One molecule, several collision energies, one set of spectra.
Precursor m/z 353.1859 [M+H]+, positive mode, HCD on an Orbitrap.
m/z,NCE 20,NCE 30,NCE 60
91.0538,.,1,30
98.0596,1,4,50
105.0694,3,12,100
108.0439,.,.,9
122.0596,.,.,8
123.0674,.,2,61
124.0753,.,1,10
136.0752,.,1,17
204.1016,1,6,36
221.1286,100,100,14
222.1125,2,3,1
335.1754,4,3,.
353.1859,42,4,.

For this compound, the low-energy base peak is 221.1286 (C12H17N2O2+) and the high-energy base peak is 105.0694 (C8H9+).
What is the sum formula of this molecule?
C21H24N2O3
Give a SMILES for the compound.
COc1ccc(N2CC(CNC(=O)CCc3ccccc3)CC2=O)cc1
